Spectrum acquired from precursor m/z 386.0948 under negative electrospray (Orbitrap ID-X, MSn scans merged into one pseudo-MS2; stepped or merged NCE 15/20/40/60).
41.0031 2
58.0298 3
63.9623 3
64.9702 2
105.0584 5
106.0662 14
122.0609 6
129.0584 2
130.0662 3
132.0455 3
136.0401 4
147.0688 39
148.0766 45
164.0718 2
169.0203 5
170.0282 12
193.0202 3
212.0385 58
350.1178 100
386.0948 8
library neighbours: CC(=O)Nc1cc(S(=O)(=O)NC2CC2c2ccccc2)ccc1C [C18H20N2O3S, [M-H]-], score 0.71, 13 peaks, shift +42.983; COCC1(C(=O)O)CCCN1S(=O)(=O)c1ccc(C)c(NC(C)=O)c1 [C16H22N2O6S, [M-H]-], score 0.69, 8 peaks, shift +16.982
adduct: [M+Cl]-
candidate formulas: C16H21N3O4S (+0.3 ppm), C13H25ClF3NO2S (+2.1 ppm), C11H21F4N3O3S (+4.1 ppm); 41 CHNOPSFCl formulas within 5 ppm
formula: C16H21N3O4S
smiles: C(C)(=O)Nc1cc(S(=O)(=O)N2CCN(C3CC3)C(=O)C2)ccc1C
